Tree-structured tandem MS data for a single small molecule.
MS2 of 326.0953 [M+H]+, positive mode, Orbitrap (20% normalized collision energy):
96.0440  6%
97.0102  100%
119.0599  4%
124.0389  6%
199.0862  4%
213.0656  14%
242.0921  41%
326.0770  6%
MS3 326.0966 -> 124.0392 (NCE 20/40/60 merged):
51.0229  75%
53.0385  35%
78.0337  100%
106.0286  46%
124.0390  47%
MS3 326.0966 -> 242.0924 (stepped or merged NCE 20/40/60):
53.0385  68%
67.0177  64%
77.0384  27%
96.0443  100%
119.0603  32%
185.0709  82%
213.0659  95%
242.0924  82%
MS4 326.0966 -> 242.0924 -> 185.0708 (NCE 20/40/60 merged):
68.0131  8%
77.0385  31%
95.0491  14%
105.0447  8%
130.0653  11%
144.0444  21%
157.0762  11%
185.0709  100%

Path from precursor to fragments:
C17H16N3O2S+ -(C4H4S)-> C13H12N3O2+ -(C2H3NO)-> C11H9N2O+
Question: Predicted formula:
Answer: C17H15N3O2S
Question: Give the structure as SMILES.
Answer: O=C1CC(c2nc(-c3ccccc3)no2)CN1Cc1cccs1
